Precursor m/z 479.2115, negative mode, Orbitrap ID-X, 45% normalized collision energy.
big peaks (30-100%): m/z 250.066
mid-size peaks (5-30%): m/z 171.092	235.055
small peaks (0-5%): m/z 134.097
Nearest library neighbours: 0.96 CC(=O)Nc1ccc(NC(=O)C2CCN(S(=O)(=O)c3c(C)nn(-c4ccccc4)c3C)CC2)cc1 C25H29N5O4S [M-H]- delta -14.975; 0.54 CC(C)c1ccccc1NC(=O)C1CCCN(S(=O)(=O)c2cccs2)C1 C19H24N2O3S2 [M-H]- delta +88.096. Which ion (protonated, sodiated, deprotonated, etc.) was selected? [M-H]-. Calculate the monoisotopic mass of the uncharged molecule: 480.2195. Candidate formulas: C26H32N4O3S (-1.5 ppm), C20H31F3N4O6 (-1.7 ppm), C17H32F4N4O7 (-4.0 ppm), C23H33ClF4N2O2 (+4.4 ppm), C21H30ClFN8O2 (+4.9 ppm); 117 CHNOPSFCl formulas within 5 ppm. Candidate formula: C26H32N4O3S. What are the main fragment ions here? 250.066 C11H12N3O2S-; 235.055 C11H11N2O2S-; 134.097 C9H12N-. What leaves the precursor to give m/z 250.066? C15H19NO. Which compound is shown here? 1-[(3,5-DIMETHYL-1-PHENYL-1H-PYRAZOL-4-YL)SULFONYL]-N-(2,4,6-TRIMETHYLPHENYL)PIPERIDINE-4-CARBOXAMIDE. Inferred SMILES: Cc1cc(C)c(NC(=O)C2CCN(S(=O)(=O)c3c(C)nn(-c4ccccc4)c3C)CC2)c(C)c1.
